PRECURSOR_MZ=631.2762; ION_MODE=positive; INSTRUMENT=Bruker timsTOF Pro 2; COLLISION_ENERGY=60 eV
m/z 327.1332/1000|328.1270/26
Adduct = [2M+Na]+
Neutral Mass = 304.1423
Formula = C16H20N2O4
